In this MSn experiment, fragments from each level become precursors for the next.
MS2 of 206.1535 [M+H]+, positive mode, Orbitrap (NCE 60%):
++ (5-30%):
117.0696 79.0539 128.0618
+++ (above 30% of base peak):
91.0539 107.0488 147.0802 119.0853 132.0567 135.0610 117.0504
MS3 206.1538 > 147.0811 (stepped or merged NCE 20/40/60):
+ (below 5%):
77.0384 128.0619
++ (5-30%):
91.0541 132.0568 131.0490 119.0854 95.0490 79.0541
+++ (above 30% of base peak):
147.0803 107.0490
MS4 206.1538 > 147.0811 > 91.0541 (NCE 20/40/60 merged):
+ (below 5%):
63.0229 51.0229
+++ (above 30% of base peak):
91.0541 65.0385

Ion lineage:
C13H20NO+ -(C3H9N)-> C10H11O+ -(C3H4O)-> C7H7+
FORMULA: C13H19NO
SMILES: CCCNC1CCc2c(O)cccc2C1
